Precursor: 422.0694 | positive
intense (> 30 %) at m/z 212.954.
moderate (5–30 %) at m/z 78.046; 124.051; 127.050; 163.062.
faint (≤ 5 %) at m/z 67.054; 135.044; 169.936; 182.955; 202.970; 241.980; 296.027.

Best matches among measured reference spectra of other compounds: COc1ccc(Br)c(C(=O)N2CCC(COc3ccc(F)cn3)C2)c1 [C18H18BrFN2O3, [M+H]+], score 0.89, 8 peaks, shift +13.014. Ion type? [M+H]+. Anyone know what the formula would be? C18H20BrN3O4. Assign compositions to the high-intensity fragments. 212.954 C8H6BrO2+, 163.062 C9H9NO2+, 127.050 C5H7N2O2+, 78.046 C6H6+. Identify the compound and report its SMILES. COc1cnc(OC2CCN(C(=O)c3cc(OC)ccc3Br)CC2)nc1. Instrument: Orbitrap ID-X. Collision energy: NCE 60%.
